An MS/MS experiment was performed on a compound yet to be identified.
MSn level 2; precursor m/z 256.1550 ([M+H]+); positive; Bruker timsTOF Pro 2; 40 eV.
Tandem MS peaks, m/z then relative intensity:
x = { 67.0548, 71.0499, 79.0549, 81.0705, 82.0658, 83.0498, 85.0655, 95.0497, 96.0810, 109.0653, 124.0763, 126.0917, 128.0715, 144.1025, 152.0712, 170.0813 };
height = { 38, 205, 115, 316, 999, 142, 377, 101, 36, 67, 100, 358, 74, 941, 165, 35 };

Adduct [M+H]+ -> M = 256.1550 - 1.0073 = 255.1477 Da
My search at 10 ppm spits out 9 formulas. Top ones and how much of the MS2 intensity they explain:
C13H21NO4 +2.6 ppm, 100%
C7H22N5O3P +6.7 ppm, 42%
C11H18FN5O -7.1 ppm, 74%
A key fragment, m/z 128.0715, matches C6H10NO2+ derived from C13H21NO4 and has no counterpart in C11H18FN5O.
Top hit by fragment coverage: C13H21NO4 [+2.6 ppm, RDBE 4]
Peak-by-peak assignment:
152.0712 C8H10NO2+, loss of C5H12O2
144.1025 C7H14NO2+, loss of C6H8O2
126.0917 C7H12NO+, loss of C6H10O3
85.0655 C5H9O+, loss of C8H13NO3
82.0658 C5H8N+, loss of C8H14O4
81.0705 C6H9+, loss of C7H13NO4
71.0499 C4H7O+, loss of C9H15NO3
Correct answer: O=C(O)CC1CCN(C(=O)CC2CCCO2)CC1 with formula C13H21NO4
